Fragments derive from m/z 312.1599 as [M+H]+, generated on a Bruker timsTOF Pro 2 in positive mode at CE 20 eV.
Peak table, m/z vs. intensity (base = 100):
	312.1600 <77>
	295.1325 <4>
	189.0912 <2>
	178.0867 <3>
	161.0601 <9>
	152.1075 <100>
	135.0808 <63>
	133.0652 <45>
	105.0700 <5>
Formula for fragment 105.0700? C8H9+
In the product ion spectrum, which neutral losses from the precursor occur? H3N (ammonia) to 295.1325
Which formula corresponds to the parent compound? C19H21NO3
Index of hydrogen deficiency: 10
Present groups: amide; methoxy; benzene ring
Translate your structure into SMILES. COc1cccc(CCNC(=O)C2COc3ccccc3C2)c1
Any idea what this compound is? N-[2-(3-methoxyphenyl)ethyl]-3,4-dihydro-2H-1-benzopyran-3-carboxamide
